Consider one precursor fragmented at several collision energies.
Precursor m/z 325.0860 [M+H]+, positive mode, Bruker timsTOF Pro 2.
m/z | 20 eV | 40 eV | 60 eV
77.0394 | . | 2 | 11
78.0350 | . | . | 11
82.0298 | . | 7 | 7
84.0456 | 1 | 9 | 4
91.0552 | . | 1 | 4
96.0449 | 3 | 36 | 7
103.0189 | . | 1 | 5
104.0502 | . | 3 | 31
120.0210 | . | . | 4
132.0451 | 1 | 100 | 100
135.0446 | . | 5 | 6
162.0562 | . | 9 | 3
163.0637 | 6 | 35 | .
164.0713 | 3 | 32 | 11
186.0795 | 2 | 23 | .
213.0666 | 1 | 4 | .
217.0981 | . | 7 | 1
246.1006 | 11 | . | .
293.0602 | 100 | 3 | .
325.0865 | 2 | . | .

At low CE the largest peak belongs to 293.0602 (C13H13N2O4S+); by high CE, 132.0451 (C8H6NO+) is largest.
1. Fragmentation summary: 293.0602 C13H13N2O4S+, 246.1006 C13H14N2O3+, 164.0713 C9H10NO2+, 163.0637 C9H9NO2+, 132.0451 C8H6NO+, 104.0502 C7H6N+, 96.0449 C5H6NO+, 78.0350 C5H4N+
2. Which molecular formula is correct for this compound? C14H16N2O5S
3. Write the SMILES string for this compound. c1cc(N(Cc2cc(C)no2)S(C)(=O)=O)ccc1C(=O)OC
